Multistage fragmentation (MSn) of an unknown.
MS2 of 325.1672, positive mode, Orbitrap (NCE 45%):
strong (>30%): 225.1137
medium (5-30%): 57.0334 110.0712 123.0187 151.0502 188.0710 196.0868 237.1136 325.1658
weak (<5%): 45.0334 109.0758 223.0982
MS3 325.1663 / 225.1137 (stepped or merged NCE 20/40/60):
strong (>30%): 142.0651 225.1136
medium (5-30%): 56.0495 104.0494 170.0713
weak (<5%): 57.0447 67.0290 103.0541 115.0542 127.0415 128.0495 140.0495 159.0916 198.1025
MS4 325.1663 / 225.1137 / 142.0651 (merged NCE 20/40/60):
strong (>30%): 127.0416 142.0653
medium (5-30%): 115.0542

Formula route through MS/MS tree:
C17H26ClN2O2+, minus C5H8O2 gives C12H18ClN2+
Which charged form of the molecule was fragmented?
[M+H]+
Based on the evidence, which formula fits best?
C17H25ClN2O2
Proposed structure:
CC(C)CNC(=O)N1CCC(C(O)c2ccc(Cl)cc2)CC1
